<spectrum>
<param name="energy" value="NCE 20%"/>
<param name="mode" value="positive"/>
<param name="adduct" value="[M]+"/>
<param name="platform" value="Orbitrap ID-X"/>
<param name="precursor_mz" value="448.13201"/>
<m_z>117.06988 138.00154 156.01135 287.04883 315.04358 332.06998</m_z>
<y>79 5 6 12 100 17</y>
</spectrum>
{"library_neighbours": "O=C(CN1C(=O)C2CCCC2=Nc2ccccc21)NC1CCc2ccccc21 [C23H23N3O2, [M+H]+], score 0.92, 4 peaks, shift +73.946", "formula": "C24H22N3O4S+", "fragments": "332.06998 C15H14N3O4S+; 315.04358 C15H11N2O4S+; 117.06988 C9H9+", "groups": "amide; imide; methoxy; urea; thioether; benzene ring", "smiles": "COc1ccccc1N1C(=O)C2SC=CC2=[N+](CC(=O)NC2CCc3ccccc32)C1=O"}
